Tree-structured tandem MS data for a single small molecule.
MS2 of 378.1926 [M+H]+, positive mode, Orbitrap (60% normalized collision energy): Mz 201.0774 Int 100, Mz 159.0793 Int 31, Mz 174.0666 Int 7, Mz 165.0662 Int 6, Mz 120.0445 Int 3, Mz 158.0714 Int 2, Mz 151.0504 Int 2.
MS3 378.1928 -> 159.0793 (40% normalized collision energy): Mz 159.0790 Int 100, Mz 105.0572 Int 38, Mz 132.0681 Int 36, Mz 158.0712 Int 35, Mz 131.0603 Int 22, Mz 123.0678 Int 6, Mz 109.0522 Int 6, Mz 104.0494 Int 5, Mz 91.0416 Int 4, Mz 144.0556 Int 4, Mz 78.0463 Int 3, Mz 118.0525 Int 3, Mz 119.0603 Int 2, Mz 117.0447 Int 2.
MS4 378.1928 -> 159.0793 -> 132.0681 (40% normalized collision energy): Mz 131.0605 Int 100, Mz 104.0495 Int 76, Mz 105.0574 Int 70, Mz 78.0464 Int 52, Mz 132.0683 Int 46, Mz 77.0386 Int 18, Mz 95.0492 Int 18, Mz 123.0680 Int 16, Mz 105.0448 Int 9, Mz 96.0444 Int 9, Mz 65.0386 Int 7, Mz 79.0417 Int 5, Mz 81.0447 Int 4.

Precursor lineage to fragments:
C21H24N5O2+ -(C12H15N2O2)-> C9H9N3+ -(CHN)-> C8H8N2+
{"formula": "C21H23N5O2", "smiles": "CC1CN(C(=O)NCc2ccc(-n3ccnc3)nc2)CC(c2ccccc2)O1"}
